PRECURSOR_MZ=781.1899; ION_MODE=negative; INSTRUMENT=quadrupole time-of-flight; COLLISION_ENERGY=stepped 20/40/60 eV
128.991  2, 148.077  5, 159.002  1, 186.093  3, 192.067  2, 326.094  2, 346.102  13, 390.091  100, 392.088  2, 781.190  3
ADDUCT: [2M-H]-
FORMULA: C20H19ClFNO4
FRAGMENTS: 390.091 C20H18ClFNO4-, 346.102 C19H18ClFNO2-, 148.077 C9H10NO-
SMILES: O=C(CCc1ccc(C(=O)O)cc1)NC1CCOC1c1ccc(Cl)c(F)c1
